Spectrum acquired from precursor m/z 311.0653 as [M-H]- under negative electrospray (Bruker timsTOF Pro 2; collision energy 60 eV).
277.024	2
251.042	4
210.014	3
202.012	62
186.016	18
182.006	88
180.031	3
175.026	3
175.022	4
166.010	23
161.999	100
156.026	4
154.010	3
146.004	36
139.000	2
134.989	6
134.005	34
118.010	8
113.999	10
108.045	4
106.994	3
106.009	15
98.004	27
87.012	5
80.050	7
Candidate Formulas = C10H17ClN2O7 (+0.5 ppm), C14H11F3N2O3 (+1.3 ppm), C12H16N4O2S2 (+3.6 ppm), C10H15F6O2P (+3.8 ppm), C20H9FN2O (+8.6 ppm); 74 CHNOPSFCl formulas within 10 ppm
Formula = C14H11F3N2O3
Precursor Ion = C14H10F3N2O3-
Fragments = 202.012 C8H3F3NO2-, 182.006 C8H2F2NO2-, 161.999 C8HFNO2-
Smiles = Cn1ccc(C(=O)Nc2cc(C(F)(F)F)ccc2O)cc1=O
